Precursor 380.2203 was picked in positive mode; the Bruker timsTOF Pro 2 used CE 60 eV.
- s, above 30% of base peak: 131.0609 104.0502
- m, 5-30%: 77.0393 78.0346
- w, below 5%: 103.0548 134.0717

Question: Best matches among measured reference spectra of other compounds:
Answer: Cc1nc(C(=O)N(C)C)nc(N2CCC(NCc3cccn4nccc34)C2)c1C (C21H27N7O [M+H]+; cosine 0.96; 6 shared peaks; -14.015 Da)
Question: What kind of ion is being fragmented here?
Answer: [M+H]+
Question: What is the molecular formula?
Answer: C20H25N7O
Question: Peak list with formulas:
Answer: 131.0609 C8H7N2+, 78.0346 C5H4N+
Question: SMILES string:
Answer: CNC(=O)c1nc(C)c(C)c(N2CCC(NCc3cccn4nccc34)C2)n1
